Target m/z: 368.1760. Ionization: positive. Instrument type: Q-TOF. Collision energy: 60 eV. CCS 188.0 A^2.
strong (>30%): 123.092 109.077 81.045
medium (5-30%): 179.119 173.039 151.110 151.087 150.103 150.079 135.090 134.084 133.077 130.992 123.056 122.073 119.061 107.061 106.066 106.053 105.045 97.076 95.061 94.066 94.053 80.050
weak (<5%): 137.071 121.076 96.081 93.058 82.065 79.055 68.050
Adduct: [M+H]+
Formula: C16H25N5O3S
Smiles: CCn1cc(C2OCCCC2NS(=O)(=O)c2cn(C(C)C)cn2)cn1
